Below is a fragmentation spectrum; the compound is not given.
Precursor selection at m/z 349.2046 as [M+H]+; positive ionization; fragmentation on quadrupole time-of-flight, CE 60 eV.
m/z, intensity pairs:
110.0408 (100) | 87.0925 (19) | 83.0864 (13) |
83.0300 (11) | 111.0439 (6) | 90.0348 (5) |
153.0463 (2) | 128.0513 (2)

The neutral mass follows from [M+H]+ as 349.2046 - 1.0073 = 348.1973 Da.
Mass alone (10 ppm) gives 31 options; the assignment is C18H25FN4O2, error +3.4 ppm, RDBE 8.
Going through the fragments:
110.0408 C6H5FN+, loss of C12H21N3O2
87.0925 C4H11N2+, loss of C14H15FN2O2
83.0864 C6H11+, loss of C12H15FN4O2
Fragment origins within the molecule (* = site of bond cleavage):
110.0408 *Cc1ccc(F)cn1
87.0925 *N1CCN(*)CC1
83.0864 *C1CCCCC1
The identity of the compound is C1(C(=O)N2CCN(C(=O)NCc3ccc(F)cn3)CC2)CCCCC1, formula C18H25FN4O2.
